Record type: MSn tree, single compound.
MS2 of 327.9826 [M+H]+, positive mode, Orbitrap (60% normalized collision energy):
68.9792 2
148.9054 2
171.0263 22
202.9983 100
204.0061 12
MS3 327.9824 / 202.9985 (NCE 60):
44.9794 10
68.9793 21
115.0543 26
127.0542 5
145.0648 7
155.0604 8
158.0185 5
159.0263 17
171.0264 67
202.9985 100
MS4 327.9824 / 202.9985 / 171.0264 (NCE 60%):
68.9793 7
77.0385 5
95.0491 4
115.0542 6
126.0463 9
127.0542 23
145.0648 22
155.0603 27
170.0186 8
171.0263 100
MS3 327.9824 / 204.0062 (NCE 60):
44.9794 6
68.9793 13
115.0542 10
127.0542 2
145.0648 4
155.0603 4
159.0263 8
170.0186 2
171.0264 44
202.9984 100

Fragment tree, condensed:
C13H15BrNS2+, minus C2H8BrN gives C11H7S2+, minus S gives C11H7S+
C13H15BrNS2+, minus C2H7BrN gives C11H8S2+
1. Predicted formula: C13H14BrNS2
2. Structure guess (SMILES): CN(C)Cc1ccccc1Sc1ccc(Br)s1
3. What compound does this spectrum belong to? N-{2-[(5-bromo-2-thienyl)sulfanyl]benzyl}-N,N-dimethylamine
